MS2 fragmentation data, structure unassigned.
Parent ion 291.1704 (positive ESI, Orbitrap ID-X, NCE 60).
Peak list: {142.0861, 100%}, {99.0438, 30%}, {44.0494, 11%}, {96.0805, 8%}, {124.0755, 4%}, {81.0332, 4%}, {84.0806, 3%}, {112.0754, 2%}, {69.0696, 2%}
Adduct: [M+H]+
Neutral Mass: 290.1630
Diagnostic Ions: 84.0806 = tetrahydropyridinium (piperidine type)
Formula: C16H22N2O3
Rdbe: 7
Smiles: Cc1ccc(NC(=O)CN2CCC(C(=O)O)CC2)c(C)c1
